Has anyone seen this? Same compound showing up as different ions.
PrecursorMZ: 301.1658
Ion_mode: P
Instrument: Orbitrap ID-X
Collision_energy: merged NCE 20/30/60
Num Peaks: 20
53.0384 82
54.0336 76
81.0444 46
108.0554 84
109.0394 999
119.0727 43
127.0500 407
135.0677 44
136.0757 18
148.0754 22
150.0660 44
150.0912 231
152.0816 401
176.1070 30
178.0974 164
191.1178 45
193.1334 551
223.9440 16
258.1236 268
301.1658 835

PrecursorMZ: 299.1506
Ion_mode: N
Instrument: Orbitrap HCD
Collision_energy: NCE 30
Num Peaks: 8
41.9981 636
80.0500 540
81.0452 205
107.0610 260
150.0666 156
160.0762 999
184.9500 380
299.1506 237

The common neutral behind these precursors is 300.1585 from 301.1658 as [M+H]+; 300.1579 from 299.1506 as [M-H]-.
Candidate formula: C16H20N4O2
Which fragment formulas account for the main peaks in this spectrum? from the [M+H]+ precursor, 258.1236 C14H16N3O2+; 193.1334 C11H17N2O+; 152.0816 C7H10N3O+; 150.0912 C9H12NO+; 109.0394 C5H5N2O+
Give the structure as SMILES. COc1cccc(N2CCN(C(=O)c3[nH]ncc3C)CC2)c1
